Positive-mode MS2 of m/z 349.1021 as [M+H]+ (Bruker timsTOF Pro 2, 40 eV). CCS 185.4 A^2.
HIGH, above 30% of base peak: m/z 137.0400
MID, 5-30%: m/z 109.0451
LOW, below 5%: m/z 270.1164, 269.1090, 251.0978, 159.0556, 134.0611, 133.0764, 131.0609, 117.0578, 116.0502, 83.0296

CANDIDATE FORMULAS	C17H17FN2O3S (+1.2 ppm), C11H23Cl2FN4OS (-1.6 ppm), C13H21F4O2PS (+3.5 ppm); 110 CHNOPSFCl formulas within 10 ppm
FORMULA	C17H17FN2O3S
SMILES	Cc1cc(C(=O)Nc2cccc3c2CCN3S(C)(=O)=O)ccc1F
NAME	4-fluoro-N-(1-methanesulfonyl-2,3-dihydro-1H-indol-4-yl)-3-methylbenzamide
